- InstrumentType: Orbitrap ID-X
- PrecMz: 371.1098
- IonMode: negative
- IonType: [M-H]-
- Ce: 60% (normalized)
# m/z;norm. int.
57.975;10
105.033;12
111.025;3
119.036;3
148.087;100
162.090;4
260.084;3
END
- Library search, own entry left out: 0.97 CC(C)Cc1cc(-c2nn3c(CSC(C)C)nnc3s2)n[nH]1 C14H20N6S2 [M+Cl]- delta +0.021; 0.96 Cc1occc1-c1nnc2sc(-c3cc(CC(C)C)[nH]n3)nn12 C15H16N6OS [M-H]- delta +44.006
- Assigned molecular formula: C17H17FN6OS
- Substructures: benzene ring, pyrazole, aryl fluoride
- Propose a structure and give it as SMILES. c1(CC(C)C)cc(-c2nn3c(COc4ccc(F)cc4)nnc3s2)n[nH]1
- Compound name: 4-fluorophenyl [6-(3-isobutyl-1H-pyrazol-5-yl)[1,2,4]triazolo[3,4-b][1,3,4]thiadiazol-3-yl]methyl ether
